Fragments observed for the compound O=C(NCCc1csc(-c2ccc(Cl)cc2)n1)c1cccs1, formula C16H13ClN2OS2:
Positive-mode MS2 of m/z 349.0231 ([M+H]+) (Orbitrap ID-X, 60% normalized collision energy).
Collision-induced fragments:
110.9895	100	C5H3OS+
85.0102	27	C4H5S+
222.0140	13	C11H9ClNS+
44.9791	3
